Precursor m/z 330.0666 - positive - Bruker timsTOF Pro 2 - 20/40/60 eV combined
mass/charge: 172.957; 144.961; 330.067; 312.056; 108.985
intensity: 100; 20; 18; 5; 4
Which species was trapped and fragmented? [M+H]+. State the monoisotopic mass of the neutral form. 329.0585. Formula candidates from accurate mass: C11H12FN5O4S (-0.2 ppm), C15H17Cl2NO3 (+2.4 ppm), C8H13F2N5O5S (-3.7 ppm), C21H12ClNO (-4.3 ppm); 82 CHNOPSFCl formulas within 10 ppm. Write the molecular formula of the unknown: C15H17Cl2NO3. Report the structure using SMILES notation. O=C(O)CC1CCCN(C(=O)c2ccc(Cl)cc2Cl)CC1.
